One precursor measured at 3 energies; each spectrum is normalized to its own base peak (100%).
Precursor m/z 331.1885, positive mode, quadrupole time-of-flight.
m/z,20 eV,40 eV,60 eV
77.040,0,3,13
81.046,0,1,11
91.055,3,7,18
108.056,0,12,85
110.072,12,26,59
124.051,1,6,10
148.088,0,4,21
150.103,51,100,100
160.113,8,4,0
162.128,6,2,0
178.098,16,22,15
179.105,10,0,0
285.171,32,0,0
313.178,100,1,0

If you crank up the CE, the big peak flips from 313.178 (C16H21N6O+) to 150.103 (C8H12N3+).
Question: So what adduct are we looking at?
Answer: [M+H]+
Question: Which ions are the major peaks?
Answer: 313.178 C16H21N6O+, 178.098 C9H12N3O+, 150.103 C8H12N3+, 148.088 C8H10N3+, 124.051 C5H6N3O+, 110.072 C5H8N3+, 108.056 C5H6N3+, 81.046 C4H5N2+
Question: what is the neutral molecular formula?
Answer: C16H22N6O2
Question: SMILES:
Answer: Cn1ccc(N2CCCC(n3cc(CC(O)C4CC4)nn3)C2=O)n1
Question: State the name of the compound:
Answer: 3-[4-(2-cyclopropyl-2-hydroxyethyl)-1H-1,2,3-triazol-1-yl]-1-(1-methyl-1H-pyrazol-3-yl)piperidin-2-one
